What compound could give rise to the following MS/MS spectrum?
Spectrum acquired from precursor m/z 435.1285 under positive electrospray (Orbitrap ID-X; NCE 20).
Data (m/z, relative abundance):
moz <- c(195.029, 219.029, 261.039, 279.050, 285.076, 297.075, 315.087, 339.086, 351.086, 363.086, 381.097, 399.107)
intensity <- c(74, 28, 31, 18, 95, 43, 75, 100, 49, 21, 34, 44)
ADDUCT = [M+H]+
PRECURSOR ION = C21H23O10+
FORMULA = C21H22O10
RDBE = 11
CLASS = Flavonoid glycosides
GROUPS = ketone, phenol, alcohol, benzene ring
SMILES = O=C1CC(c2ccc(O)cc2)Oc2cc(O)c(C3OC(CO)C(O)C(O)C3O)c(O)c21
NAME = Naringenin-6-C-glucoside
